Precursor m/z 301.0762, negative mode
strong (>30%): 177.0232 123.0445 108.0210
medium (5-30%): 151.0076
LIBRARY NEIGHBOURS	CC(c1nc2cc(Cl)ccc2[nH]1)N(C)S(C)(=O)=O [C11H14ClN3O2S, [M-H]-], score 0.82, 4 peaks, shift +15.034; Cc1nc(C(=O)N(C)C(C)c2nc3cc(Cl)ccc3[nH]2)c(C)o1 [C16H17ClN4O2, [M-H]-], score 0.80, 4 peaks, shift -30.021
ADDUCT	[M-H]-
CANDIDATE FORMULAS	C14H14N4O2S (-0.9 ppm), C9H17F2N2O5P (-2.8 ppm), C9H17F3N4S2 (-4.0 ppm); 26 CHNOPSFCl formulas within 5 ppm
FORMULA	C14H14N4O2S
FRAGMENTS	177.0232 C7H5N4S-; 123.0445 C7H7O2-
CLASS	Organoheterocyclic compounds / Imidazopyrimidines
SMILES	COc1ccc(OCCSc2ncnc3nc[nH]c23)cc1
INSTRUMENT	Orbitrap ID-X
COLLISION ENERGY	30% (normalized)
